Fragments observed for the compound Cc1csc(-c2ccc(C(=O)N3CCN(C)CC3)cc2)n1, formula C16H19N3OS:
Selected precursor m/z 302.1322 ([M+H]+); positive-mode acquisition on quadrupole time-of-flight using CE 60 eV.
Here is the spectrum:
89.0393; 4 "C7H5+"
103.0548; 9
115.0547; 3
128.0504; 6 "C9H6N+"
130.0655; 11 "C9H8N+"
133.0112; 4
134.0075; 10
140.0500; 10 "C10H6N+"
141.0577; 7 "C10H7N+"
146.0066; 4
147.0272; 34
159.0143; 20 "C9H5NS+"
172.0221; 4 "C10H6NS+"
173.0300; 18 "C10H7NS+"
174.0378; 100 "C10H8NS+"
202.0326; 5 "C11H8NOS+"
Collision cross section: 181.3
